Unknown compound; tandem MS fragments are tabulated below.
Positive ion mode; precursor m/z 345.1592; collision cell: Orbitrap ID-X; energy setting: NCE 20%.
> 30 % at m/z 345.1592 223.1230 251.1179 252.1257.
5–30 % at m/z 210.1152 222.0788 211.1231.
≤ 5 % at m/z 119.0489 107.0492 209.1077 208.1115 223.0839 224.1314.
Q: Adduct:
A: [M+H]+
Q: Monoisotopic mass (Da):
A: 344.1525
Q: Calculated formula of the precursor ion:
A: C22H21N2O2+
Q: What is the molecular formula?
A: C22H20N2O2
Q: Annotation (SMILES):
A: CCn1c2ccccc2c2cc(NC(=O)COc3ccccc3)ccc21
Q: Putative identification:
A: N-(9-ethyl-9H-carbazol-3-yl)-2-phenoxyacetamide
